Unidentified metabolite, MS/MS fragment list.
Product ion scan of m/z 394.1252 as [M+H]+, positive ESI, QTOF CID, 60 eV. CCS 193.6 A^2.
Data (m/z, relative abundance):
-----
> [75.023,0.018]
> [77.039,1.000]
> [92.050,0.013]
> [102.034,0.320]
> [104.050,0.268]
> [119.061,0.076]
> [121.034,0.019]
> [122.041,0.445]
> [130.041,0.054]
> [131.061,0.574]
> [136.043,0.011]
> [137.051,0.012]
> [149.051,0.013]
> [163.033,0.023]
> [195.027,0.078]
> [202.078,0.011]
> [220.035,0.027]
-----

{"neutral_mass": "393.1172", "formula": "C19H16FN7S", "smiles": "C=CCn1c(SCc2nnnn2-c2ccccc2)nnc1-c1ccccc1F"}
